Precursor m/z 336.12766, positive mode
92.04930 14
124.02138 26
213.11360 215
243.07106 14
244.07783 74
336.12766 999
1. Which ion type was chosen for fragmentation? [M+H]+
2. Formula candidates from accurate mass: C18H17N5S (-0.2 ppm), C12H24F3NO2S2 (+1.0 ppm), C15H15F2N5O2 (+3.0 ppm), C13H21NO9 (-3.7 ppm), C20H18ClN3 (+4.4 ppm); 28 CHNOPSFCl formulas within 5 ppm
3. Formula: C18H17N5S
4. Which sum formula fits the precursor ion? C18H18N5S+
5. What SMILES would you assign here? CCn1c(SCc2cccnc2)nnc1-c1c[nH]c2ccccc12
6. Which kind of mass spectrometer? Orbitrap ID-X
7. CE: 20% (normalized)
